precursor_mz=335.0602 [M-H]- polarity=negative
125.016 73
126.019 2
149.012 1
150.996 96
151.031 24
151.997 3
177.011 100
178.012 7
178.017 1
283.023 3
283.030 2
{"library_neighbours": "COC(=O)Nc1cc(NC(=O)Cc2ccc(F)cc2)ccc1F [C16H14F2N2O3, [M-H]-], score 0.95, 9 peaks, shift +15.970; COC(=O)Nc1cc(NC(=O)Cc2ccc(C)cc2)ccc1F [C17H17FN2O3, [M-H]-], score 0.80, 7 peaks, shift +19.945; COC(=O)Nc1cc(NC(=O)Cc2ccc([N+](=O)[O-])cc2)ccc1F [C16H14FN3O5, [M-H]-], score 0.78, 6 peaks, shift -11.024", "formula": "C16H14ClFN2O3", "precursor_ion": "C16H13ClFN2O3-", "fragments": "177.011 C8H2FN2O2-; 151.031 C7H4FN2O-; 125.016 C7H6Cl-", "smiles": "COC(=O)Nc1cc(NC(=O)Cc2ccc(Cl)cc2)ccc1F", "instrument": "Bruker timsTOF Pro 2", "collision_energy": "40 eV", "ccs": "182.4"}
